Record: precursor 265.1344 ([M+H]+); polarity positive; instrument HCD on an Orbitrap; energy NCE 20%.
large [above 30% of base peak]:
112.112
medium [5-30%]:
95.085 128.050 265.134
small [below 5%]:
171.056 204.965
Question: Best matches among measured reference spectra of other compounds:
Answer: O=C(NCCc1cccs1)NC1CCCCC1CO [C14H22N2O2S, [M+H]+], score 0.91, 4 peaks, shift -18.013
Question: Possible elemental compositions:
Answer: C14H17FN2O2 (-1.1 ppm), C9H18ClFN6 (+2.2 ppm), C16H21ClO (-3.7 ppm), C9H17F5N2O (+3.9 ppm); 8 CHNOPSFCl formulas within 5 ppm
Question: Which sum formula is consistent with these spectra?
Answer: C14H17FN2O2
Question: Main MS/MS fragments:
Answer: 112.112 C7H14N+; 95.085 C7H11+
Question: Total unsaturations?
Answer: 7
Question: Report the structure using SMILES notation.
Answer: c12nc(NCC3(O)CCCCC3)oc1cccc2F
Question: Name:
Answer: 1-{[(4-fluoro-1,3-benzoxazol-2-yl)amino]methyl}cyclohexan-1-ol
